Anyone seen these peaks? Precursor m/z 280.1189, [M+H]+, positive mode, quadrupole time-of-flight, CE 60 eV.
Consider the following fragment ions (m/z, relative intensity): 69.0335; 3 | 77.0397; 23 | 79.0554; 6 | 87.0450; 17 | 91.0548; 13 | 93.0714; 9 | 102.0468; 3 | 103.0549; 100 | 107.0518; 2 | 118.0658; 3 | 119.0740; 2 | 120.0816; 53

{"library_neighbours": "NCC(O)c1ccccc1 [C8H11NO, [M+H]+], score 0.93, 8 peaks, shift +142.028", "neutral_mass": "279.1107", "formula": "C14H17NO5", "diagnostic_ions": "120.0816 = phenylalanine immonium; 91.0548 = benzyl/tropylium; 77.0397 = phenyl", "smiles": "O=C(O)C(Cc1ccccc1)NC(=O)C1COCCO1"}
